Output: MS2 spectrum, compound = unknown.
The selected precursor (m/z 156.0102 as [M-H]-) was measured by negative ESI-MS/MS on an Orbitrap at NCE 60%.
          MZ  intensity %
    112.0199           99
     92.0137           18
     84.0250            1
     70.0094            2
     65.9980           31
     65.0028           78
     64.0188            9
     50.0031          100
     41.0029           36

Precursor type [M-H]-; M(neutral) = 156.0102 + 1.0073 = 157.0175 Da.
Against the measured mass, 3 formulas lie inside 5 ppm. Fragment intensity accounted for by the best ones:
C6H4FNO3 -0.3 ppm, 100%
C3H9Cl2N3 +0.8 ppm, 0%
C4H6F3NS +1.1 ppm, 1%
A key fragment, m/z 112.0199, matches C5H3FNO- derived from C6H4FNO3 and has no counterpart in C4H6F3NS.
On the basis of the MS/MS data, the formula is C6H4FNO3 (-0.3 ppm; 5 rings and double bonds).
My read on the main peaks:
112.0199 C5H3FNO-, loss of carbon dioxide (CO2)
92.0137 C5H2NO-, loss of CHFO2
64.0188 C4H2N-, loss of C2HFO3
Candidate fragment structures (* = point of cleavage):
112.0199 *c1c[nH]cc(F)c1=O
92.0137 *c1c[nH]cc(*)c1=O
Taken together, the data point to O=C(O)c1c[nH]cc(F)c1=O (C6H4FNO3).
